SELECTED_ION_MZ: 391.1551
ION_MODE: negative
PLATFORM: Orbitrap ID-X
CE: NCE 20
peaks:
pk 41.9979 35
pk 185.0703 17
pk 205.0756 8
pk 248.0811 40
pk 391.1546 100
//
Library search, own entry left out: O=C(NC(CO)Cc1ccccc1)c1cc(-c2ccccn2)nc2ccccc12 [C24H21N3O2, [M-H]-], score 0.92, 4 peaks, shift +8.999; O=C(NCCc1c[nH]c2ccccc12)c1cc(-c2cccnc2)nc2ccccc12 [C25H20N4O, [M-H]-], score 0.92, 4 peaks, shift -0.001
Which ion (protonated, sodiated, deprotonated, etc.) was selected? [M-H]-
Formula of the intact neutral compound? C25H20N4O
Peak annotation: 248.0811 C15H10N3O-; 185.0703 C11H9N2O-; 41.9979 CNO-
What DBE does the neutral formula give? 18
Deduced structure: c1cccnc1-c1cc(C(=O)NCCc2c[nH]c3ccccc23)c2ccccc2n1
